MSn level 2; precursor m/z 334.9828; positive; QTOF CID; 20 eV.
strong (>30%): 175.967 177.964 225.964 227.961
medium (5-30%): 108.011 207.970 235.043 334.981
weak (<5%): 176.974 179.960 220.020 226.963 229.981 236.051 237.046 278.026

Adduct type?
[M+H]+
neutral_monoisotopic_mass:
333.9757
Which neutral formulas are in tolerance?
C9H10Cl2F2N2O3S (-0.6 ppm), C10H14Cl2FO3PS (-2.1 ppm), C8H12FO7PS2 (+2.7 ppm), C11H7ClO10 (+8.2 ppm); 103 CHNOPSFCl formulas within 10 ppm
What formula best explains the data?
C9H10Cl2F2N2O3S
SMILES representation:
CN(C)S(=O)(=O)Nc1cc(Cl)c(OC(F)F)c(Cl)c1
Can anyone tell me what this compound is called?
{[3,5-dichloro-4-(difluoromethoxy)phenyl]sulfamoyl}dimethylamine
